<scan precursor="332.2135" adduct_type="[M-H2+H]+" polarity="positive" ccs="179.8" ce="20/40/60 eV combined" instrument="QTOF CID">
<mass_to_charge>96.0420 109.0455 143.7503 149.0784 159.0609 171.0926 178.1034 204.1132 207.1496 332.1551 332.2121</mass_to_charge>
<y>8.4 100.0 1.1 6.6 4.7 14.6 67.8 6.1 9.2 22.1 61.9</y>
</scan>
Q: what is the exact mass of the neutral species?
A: 333.2216
Q: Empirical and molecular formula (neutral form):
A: C19H28FN3O
Q: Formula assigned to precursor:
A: C19H27FN3O+
Q: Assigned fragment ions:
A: 207.1496 C12H19N2O+, 178.1034 C11H13FN+, 159.0609 C11H8F+, 149.0784 C10H10F+, 109.0455 C7H6F+
Q: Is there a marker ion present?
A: 109.0455 = fluorobenzyl
Q: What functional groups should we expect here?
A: amide; primary amine; tertiary amine; benzene ring; piperidine; pyrrolidine; aryl fluoride
Q: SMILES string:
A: CC(N)C1CCCN(C(=O)C2CCCN2Cc2ccc(F)cc2)C1
